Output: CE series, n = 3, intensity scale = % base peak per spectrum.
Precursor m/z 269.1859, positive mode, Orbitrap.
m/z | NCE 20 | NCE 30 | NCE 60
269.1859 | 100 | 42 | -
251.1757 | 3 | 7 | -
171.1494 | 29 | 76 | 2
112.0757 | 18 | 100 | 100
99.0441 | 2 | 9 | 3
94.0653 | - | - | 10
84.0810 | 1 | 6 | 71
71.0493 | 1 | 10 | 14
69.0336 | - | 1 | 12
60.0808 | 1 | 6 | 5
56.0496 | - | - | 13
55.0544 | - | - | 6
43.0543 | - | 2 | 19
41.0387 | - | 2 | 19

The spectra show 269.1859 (C14H25N2O3+) as the strongest signal at low energy, with 112.0757 (C6H10NO+) taking its place at high energy.
{"adduct": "[M+H]+", "fragments": "171.1494 C9H19N2O+, 112.0757 C6H10NO+, 94.0653 C6H8N+, 84.0810 C5H10N+, 71.0493 C4H7O+, 69.0336 C4H5O+, 56.0496 C3H6N+, 43.0543 C3H7+", "formula": "C14H24N2O3", "smiles": "CCCNC(=O)C1CCN(C(=O)C2CCOC2)CC1"}
